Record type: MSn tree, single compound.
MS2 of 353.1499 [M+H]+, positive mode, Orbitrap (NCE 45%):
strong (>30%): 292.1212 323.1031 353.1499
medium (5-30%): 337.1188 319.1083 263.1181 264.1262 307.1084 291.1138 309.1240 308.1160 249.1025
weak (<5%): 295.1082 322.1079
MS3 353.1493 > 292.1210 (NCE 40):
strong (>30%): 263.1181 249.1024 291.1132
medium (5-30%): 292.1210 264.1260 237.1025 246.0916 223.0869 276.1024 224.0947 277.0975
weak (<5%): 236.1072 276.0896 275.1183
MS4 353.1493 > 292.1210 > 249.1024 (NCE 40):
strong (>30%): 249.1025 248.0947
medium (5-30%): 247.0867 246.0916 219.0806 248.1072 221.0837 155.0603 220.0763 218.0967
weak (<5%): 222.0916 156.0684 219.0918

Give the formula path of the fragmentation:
C20H21N2O4+ -(C2H5O2)-> C18H16N2O2+ -(C2H3O)-> C16H13N2O+
Question: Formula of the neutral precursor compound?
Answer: C20H20N2O4
Question: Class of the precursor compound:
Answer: Pyridines and derivatives / Phenylpyridines
Question: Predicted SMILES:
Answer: COc1cc(-c2cc(-c3cccc(O)c3)cnc2N)cc(OC)c1OC
